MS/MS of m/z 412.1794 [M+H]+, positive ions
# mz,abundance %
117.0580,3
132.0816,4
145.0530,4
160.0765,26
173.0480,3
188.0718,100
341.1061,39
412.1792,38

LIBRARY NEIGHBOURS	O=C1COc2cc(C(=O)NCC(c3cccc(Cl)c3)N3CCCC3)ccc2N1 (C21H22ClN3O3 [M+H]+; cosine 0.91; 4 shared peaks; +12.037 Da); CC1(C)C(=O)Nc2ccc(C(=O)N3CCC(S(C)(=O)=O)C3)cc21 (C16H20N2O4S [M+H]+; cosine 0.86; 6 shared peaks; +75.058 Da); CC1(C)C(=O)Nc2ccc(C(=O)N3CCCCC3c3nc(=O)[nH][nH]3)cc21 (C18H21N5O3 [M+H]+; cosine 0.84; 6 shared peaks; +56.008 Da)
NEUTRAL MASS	411.1714
CANDIDATE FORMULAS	C23H26ClN3O2 (+1.9 ppm), C15H30ClN5O4S (+3.5 ppm), C11H28F2N5O7P (+6.5 ppm), C17H33NO6S2 (-6.8 ppm); 111 CHNOPSFCl formulas within 10 ppm
FORMULA	C23H26ClN3O2
FRAGMENTS	341.1061 C19H18ClN2O2+; 188.0718 C11H10NO2+; 160.0765 C10H10NO+; 132.0816 C9H10N+; 117.0580 C8H7N+
NEUTRAL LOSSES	C4H9N (pyrrolidine) to 341.1061
GROUPS	amide; lactam; tertiary amine; benzene ring; pyrrolidine; aryl chloride
SMILES	CC1(C)C(=O)Nc2cc(C(=O)NCC(c3ccccc3Cl)N3CCCC3)ccc21
NAME	N-[2-(2-chlorophenyl)-2-(pyrrolidin-1-yl)ethyl]-3,3-dimethyl-2-oxo-2,3-dihydro-1H-indole-6-carboxamide
INSTRUMENT	Bruker timsTOF Pro 2
COLLISION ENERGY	20/40/60 eV combined
CCS	206.6
